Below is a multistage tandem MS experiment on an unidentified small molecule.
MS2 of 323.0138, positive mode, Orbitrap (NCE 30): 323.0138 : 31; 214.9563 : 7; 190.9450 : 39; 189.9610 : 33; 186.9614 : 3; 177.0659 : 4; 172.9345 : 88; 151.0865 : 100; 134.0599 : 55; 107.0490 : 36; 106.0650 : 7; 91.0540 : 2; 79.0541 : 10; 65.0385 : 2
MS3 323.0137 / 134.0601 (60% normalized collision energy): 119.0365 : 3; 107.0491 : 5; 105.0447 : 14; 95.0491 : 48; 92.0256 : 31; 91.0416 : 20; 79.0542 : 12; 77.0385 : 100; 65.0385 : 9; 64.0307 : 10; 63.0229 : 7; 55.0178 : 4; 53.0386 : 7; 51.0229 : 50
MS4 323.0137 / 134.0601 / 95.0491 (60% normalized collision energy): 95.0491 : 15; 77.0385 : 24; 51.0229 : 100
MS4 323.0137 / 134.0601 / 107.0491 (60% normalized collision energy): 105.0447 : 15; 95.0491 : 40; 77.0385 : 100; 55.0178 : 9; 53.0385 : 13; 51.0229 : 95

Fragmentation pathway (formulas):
C12H12BrN4O2+, minus C4H4BrN3O gives C8H8NO+, minus C2HN gives C6H7O+
C12H12BrN4O2+, minus C4H4BrN3O gives C8H8NO+, minus CHN gives C7H7O+
Question: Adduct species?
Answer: [M+H]+
Question: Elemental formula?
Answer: C12H11BrN4O2
Question: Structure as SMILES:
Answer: COc1ccccc1C=NNC(=O)c1[nH]ncc1Br
